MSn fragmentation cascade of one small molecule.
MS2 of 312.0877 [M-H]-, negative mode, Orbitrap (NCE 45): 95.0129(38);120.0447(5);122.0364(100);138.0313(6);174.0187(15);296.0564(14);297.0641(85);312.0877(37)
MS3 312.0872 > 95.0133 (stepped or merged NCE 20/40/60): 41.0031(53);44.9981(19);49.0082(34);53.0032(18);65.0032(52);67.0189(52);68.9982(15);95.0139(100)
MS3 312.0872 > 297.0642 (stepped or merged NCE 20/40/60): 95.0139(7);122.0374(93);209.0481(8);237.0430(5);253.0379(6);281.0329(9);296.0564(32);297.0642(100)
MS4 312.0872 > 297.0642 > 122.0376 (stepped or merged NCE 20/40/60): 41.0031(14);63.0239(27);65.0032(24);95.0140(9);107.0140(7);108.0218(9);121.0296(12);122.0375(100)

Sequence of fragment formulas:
C17H14NO5- -(CH3)-> C16H11NO5- -(C9H5NO3)-> C7H6O2-
Chemical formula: C17H15NO5. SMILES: O(C)c1cc(OC)cc(C(=O)Nc2ccc3c(c2)COC3=O)c1.
